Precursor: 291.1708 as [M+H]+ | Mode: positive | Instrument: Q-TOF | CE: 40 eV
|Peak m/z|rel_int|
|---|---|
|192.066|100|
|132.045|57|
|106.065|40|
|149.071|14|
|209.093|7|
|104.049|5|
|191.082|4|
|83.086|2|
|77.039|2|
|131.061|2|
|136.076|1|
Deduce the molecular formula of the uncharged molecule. C16H22N2O3. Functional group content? ester, amide, methoxy, aniline nitrogen, benzene ring. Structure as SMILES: COC(=O)CNc1ccc(C(=O)NC2CCCCC2)cc1. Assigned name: methyl 2-{[4-(cyclohexylcarbamoyl)phenyl]amino}acetate.
